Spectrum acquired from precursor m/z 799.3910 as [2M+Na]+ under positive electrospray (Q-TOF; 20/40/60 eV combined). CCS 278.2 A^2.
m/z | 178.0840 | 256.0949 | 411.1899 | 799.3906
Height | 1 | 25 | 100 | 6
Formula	C21H28N2O5
Fragments	411.1899 C21H28N2NaO5+, 256.0949 C13H15NNaO3+
Groups	carboxylic acid, amide, lactam, benzene ring
Smiles	Cc1cccc(N2CC(C(=O)N(CCC(=O)O)C3CCOCC3)CC2=O)c1C
